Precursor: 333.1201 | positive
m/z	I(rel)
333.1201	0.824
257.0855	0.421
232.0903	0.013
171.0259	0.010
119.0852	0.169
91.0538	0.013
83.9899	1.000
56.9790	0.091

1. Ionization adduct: [M+H]+
2. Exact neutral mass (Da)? 332.1129
3. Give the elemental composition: C16H20N4S2
4. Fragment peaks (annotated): 257.0855 C13H13N4S+, 119.0852 C9H11+, 56.9790 C2HS+
5. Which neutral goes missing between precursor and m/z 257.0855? C3H8S
6. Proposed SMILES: CCCSCc1nnc2sc(Cc3ccc(C)c(C)c3)nn12
7. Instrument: Orbitrap ID-X
8. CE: merged NCE 15/20/30/60
